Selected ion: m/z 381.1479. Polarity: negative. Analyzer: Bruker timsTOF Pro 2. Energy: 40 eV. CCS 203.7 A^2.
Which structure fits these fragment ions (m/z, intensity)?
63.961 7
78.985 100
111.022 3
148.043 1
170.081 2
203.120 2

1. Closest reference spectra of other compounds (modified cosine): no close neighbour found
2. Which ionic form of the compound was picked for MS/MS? [M+HCOO]-
3. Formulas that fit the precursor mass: C17H24N2O3S (-3.2 ppm), C10H18F2N8O3 (+8.0 ppm), C17H24ClF3O (+8.7 ppm), C8H20F4N8S (+8.7 ppm); 52 CHNOPSFCl formulas within 10 ppm
4. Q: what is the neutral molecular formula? C17H24N2O3S
5. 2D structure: CS(=O)(=O)C1CCN(C(=O)NCC2CC(c3ccccc3)C2)C1
